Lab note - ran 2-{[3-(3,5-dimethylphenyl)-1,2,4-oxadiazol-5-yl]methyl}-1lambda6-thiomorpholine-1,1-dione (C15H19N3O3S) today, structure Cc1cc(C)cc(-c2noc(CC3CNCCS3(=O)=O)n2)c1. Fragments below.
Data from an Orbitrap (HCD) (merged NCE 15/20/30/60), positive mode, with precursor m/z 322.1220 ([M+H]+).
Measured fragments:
1) 53.0384,18
2) 68.0492,28
3) 79.0539,6
4) 82.0648,6
5) 96.0441,73
6) 105.0695,18
7) 123.0800,7
8) 140.0164,4
9) 147.0916,100
10) 158.0270,13
11) 176.0377,48
12) 322.1219,20
